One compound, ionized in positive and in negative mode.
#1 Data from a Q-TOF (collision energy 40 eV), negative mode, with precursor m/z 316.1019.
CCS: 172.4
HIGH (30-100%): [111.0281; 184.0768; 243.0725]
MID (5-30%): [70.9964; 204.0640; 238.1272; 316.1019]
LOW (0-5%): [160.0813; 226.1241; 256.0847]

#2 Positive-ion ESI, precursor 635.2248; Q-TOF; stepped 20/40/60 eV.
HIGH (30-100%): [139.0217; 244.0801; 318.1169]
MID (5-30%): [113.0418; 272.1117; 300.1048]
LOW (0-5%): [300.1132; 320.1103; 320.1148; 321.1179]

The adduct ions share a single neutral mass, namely 317.1092 from 316.1019 as [M-H]-; 317.1088 from 635.2248 as [2M+H]+.
formula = C17H19NO3S
fragments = from the [2M+H]+ precursor, 318.1169 C17H20NO3S+; 300.1048 C17H18NO2S+; 244.0801 C14H14NOS+; 139.0217 C7H7OS+; 113.0418 C6H9S+
smiles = Cc1scc(C(=O)Nc2ccc(CC(C)C(=O)O)cc2)c1C
